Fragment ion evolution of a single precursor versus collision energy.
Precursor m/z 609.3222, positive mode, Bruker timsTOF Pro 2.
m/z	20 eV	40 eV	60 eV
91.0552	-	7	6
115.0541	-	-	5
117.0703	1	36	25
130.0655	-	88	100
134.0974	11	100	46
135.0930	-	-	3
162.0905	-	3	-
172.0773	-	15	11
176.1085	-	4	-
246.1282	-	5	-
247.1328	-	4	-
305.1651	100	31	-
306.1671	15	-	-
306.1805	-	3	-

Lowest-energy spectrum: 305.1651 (C20H21N2O+) on top. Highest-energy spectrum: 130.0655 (C9H8N+) on top.
Adduct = [2M+H]+
Formula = C20H20N2O
Smiles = O=C(CCc1c[nH]c2ccccc12)NC1CC1c1ccccc1
Name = 3-(1H-indol-3-yl)-N-(2-phenylcyclopropyl)propanamide
